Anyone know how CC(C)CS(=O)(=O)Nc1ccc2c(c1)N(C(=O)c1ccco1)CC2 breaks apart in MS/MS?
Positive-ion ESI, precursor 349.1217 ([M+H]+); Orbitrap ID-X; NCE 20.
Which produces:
{"mz_values": [199.086,227.081,228.089,229.097,275.049,299.106,349.121],
 "intensity_values": [3,11,12,6,3,3,100],
 "annotation": ["C12H11N2O+","C13H11N2O2+","C13H12N2O2+","C13H13N2O2+","C13H11N2O3S+","","C17H21N2O4S+"]}
